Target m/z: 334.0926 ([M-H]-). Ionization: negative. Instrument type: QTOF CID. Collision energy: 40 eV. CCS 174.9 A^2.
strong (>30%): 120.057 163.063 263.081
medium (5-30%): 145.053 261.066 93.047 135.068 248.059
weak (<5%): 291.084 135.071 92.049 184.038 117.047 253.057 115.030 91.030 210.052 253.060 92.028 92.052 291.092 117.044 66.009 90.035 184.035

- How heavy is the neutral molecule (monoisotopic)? 335.0994
- What's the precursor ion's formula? C15H11F3N5O-
- Main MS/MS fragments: 120.057 C6H6N3-
- Determine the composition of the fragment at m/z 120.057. C6H6N3-
- Anyone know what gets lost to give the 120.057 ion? C9H5F3N2O
- What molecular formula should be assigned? C15H12F3N5O
- Unsaturation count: 11
- Which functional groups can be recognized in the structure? benzene ring, trifluoromethyl
- Structure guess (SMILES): FC(F)(F)c1cccc(-c2noc(C3CCCc4[nH]nnc43)n2)c1
